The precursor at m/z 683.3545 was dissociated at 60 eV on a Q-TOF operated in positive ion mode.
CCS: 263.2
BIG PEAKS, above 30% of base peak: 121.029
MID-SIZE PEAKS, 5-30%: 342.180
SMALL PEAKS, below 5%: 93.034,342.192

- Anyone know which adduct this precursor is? [2M+H]+
- Identify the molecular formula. C19H23N3O3
- Molecular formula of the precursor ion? C38H47N6O6+
- Output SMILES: N#CC1(C(=O)N2CCN(C(=O)c3cccc(O)c3)CC2)CCCCC1
